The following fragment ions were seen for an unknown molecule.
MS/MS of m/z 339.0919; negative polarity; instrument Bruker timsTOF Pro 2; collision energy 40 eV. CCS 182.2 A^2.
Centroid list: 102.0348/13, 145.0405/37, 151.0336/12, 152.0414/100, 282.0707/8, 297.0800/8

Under [M-H]-, neutral M equals 339.0919 + 1.0073 = 340.0992 Da.
We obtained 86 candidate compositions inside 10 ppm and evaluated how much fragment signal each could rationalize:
C16H18ClFN2O3 +0.5 ppm, 100%
C17H16N4O2S -0.6 ppm, 100%
C15H18FN2O4P +1.0 ppm, 100%
C12H16F4N4OS +3.2 ppm, 100%
Tie-break: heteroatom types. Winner C17H16N4O2S (-0.6 ppm, RDBE 12); runner-up C16H18ClFN2O3 needs more element kinds.
MS2 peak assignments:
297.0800 C15H13N4OS-, loss of C2H2O
152.0414 C7H8N2S-, loss of C10H7N2O2
151.0336 C7H7N2S-, loss of C10H8N2O2
145.0405 C8H5N2O-, loss of C9H10N2OS
102.0348 C7H4N-, loss of C10H11N3O2S
Cleaved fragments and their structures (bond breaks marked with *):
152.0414 *Nc1nc2c(s1)CCCC2
151.0336 *Nc1nc2c(s1)CCCC2
145.0405 *c1nnc(-c2ccccc2*)o1
The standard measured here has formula C17H16N4O2S and structure Cc1nnc(-c2ccccc2C(=O)Nc2nc3c(s2)CCCC3)o1.
